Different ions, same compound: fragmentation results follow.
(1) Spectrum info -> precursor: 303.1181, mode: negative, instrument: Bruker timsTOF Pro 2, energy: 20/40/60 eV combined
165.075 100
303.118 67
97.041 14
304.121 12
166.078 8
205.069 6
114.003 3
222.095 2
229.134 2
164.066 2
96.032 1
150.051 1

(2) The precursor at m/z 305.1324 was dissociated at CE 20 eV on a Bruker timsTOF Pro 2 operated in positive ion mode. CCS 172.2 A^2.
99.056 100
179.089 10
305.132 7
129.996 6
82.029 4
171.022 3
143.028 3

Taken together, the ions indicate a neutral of 304.1254 from 303.1181 as [M-H]-, 304.1251 from 305.1324 as [M+H]+.
Formula	C16H20N2O2S
Fragments	from the [M-H]- precursor, 205.069 C12H13OS-, 165.075 C10H13S-, 97.041 C4H5N2O-
Smiles	Cc1cc(NC(=O)CSc2c(C)c(C)cc(C)c2C)on1
Name	N-(3-methyl-1,2-oxazol-5-yl)-2-[(2,3,5,6-tetramethylphenyl)sulfanyl]acetamide
